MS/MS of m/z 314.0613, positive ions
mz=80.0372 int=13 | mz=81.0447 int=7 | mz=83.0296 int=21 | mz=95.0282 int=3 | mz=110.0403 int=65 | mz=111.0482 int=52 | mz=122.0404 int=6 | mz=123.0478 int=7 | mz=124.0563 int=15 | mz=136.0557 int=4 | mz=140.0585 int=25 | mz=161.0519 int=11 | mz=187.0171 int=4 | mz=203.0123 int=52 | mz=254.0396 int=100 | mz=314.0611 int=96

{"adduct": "[M+H]+", "neutral_mass": "313.0533", "formula": "C12H12FN3O4S", "fragments": "254.0396 C10H9FN3O2S+, 203.0123 C6H7N2O4S+, 110.0403 C6H5FN+", "smiles": "COC(=O)Cn1cc(S(=O)(=O)Nc2ccc(F)cc2)cn1", "name": "methyl 2-{4-[(4-fluorophenyl)sulfamoyl]-1H-pyrazol-1-yl}acetate", "instrument": "Bruker timsTOF Pro 2", "collision_energy": "stepped 20/40/60 eV", "ccs": "170.0"}
